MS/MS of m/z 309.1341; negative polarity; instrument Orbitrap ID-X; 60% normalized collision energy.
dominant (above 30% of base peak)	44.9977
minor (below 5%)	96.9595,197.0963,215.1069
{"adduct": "[M+HCOO]-", "candidate_formulas": "C15H20O4 (-1.0 ppm), C9H21N4O3P (+2.9 ppm), C16H21FS (+4.2 ppm); 7 CHNOPSFCl formulas within 5 ppm", "formula": "C15H20O4", "rdbe": "6", "class": "Prenol lipids", "np_class": "Terpenoids > Sesquiterpenoids", "groups": "ketone; alcohol", "smiles": "CC1=C2C(=CC(C)(CO)C2O)C(=O)C(C)(O)C12CC2", "name": "(3S,6S,7R)-illudin S"}
